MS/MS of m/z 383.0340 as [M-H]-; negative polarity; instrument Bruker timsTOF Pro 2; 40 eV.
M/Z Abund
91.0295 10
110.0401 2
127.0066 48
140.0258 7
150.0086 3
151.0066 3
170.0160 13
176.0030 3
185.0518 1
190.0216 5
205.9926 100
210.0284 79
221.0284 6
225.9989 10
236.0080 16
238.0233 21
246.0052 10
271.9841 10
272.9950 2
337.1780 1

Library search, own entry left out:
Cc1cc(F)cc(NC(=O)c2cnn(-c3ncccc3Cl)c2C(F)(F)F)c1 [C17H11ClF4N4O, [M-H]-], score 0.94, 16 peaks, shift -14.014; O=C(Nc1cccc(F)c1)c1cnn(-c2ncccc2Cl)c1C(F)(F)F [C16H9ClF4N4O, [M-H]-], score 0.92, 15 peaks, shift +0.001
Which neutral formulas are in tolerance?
C16H9ClF4N4O (+3.1 ppm), C18H12F4O3S (-7.9 ppm), C12H12ClF3N4O5 (-9.3 ppm); 221 CHNOPSFCl formulas within 10 ppm
Give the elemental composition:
C16H9ClF4N4O
What's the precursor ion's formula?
C16H8ClF4N4O-
Key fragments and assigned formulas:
271.9841 C10H2ClF3N3O-; 246.0052 C9H4ClF3N3-; 238.0233 C10H3F3N3O-; 236.0080 C10HF3N3O-; 225.9989 C9H3ClF2N3-; 210.0284 C9H3F3N3-; 205.9926 C9H2ClFN3-; 140.0258 C8H2N3-
Functional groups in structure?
amide; benzene ring; pyridine; pyrazole; trifluoromethyl; aryl fluoride; aryl chloride
Best-matching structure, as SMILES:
O=C(Nc1ccc(F)cc1)c1cnn(-c2ncccc2Cl)c1C(F)(F)F
